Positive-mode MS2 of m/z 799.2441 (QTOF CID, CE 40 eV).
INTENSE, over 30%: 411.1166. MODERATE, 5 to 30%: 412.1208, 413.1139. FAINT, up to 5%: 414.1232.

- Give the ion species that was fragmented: [2M+Na]+
- Formula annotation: C17H22F2N2O4S
- Degrees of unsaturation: 7
